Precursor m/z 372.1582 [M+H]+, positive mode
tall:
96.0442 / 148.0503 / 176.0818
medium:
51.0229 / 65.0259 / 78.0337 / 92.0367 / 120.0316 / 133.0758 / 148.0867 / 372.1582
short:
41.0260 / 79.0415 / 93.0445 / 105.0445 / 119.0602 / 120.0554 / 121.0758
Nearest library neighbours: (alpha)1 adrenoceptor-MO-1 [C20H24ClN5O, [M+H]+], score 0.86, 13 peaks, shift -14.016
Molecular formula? C19H22ClN5O
What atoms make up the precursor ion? C19H23ClN5O+
Major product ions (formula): 176.0818 C9H10N3O+; 148.0867 C8H10N3+; 148.0503 C7H6N3O+; 78.0337 C5H4N+; 51.0229 C4H3+
Which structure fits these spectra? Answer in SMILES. O=c1n(CCCN2CCN(c3cccc(Cl)c3)CC2)nc2ccccn12
State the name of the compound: trazodone
MS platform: Orbitrap ID-X, MSn scans merged into one pseudo-MS2
Energy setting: merged NCE 20/40/45/60
